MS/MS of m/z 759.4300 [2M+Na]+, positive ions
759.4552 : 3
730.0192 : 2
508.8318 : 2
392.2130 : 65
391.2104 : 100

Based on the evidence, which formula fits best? C21H28N4O2. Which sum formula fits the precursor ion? C42H56N8NaO4+. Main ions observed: 391.2104 C21H28N4NaO2+. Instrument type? Bruker timsTOF Pro 2. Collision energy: 20 eV. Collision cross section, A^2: 292.0.
